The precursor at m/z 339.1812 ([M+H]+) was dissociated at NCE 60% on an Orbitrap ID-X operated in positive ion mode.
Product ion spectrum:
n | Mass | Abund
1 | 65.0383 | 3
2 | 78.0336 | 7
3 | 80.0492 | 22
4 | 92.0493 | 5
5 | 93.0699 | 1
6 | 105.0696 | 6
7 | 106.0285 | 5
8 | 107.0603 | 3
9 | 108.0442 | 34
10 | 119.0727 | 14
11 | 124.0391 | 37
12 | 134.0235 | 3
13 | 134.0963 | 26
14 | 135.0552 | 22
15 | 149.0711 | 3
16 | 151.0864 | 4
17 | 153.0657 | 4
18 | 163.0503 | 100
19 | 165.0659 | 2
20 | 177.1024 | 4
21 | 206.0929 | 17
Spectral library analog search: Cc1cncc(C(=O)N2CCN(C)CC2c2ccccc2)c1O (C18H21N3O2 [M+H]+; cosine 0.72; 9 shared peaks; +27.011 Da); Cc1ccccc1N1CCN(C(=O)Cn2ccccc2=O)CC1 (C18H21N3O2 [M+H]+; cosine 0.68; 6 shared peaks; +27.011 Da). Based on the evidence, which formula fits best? C19H22N4O2. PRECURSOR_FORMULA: C19H23N4O2+. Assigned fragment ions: 163.0503 C8H7N2O2+, 135.0552 C7H7N2O+, 134.0963 C9H12N+, 108.0442 C6H6NO+, 80.0492 C5H6N+. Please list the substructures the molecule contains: amide; tertiary amine; benzene ring; pyridine; piperazine. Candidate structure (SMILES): CNC(=O)c1ccc(C(=O)N2CCN(C)CC2c2ccccc2)cn1.
